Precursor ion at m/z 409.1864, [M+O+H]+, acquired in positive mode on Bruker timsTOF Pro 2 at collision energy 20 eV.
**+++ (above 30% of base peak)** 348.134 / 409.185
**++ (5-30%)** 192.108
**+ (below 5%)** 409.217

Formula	C22H24N4O3
Fragments	348.134 C20H18N3O3+
Rdbe	13
Smiles	c1ccc2oc(C(=O)NC3CCCN(c4cccnc4)C3=O)c(CN(C)C)c2c1
